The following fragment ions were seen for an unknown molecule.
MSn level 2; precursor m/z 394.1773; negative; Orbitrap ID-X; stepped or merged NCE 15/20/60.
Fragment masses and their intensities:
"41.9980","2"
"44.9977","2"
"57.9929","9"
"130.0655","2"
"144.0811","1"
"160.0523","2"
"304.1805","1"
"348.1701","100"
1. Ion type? [M+HCOO]-
2. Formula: C21H23N3O2
3. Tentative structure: c12ccccc1[nH]c(C)c2CCNCc1ccc(C=CC(=O)NO)cc1
4. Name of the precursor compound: Panobinostat
